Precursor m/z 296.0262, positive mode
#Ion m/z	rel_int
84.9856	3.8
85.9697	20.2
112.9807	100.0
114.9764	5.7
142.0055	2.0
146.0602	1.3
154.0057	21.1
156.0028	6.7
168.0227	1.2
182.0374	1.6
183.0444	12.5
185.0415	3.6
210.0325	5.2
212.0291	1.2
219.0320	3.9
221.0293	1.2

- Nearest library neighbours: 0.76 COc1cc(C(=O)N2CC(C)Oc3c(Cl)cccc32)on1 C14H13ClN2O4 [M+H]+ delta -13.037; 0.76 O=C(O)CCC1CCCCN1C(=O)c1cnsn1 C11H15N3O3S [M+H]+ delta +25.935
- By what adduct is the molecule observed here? [M+H]+
- Provide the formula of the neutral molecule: C12H10ClN3O2S
- Give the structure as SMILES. CC1CN(C(=O)c2cnsn2)c2cccc(Cl)c2O1
- MS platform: Bruker timsTOF Pro 2
- Energy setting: 40 eV
- Collision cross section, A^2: 159.7
